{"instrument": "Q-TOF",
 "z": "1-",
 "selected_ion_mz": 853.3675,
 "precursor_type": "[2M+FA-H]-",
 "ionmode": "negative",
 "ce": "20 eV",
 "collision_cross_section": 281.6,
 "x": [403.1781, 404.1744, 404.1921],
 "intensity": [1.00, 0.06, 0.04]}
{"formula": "C23H24N4O3", "fragments": "403.1781 C23H23N4O3-"}
